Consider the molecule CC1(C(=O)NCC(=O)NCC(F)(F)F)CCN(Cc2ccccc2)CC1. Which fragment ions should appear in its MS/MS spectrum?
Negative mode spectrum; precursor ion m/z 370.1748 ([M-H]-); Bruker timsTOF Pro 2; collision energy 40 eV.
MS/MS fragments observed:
<310.1561, 100> <122.0120, 52> <271.1454, 46> <162.0245, 22> <86.0050, 10> <283.1446, 9> <231.1490, 9> <255.1506, 7> <142.0191, 7> <95.0249, 5> <267.1501, 4> <65.9985, 3> <190.0977, 3> <282.1637, 2> <350.1701, 2>
Ion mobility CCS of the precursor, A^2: 196.1
